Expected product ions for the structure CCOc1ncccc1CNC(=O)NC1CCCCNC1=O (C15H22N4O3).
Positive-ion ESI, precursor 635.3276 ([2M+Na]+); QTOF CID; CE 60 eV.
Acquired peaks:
strong (>30%): 329.158
medium (5-30%): 151.086 177.065 194.093
weak (<5%): 91.052 130.028 147.056 169.061 175.084 177.054 268.142
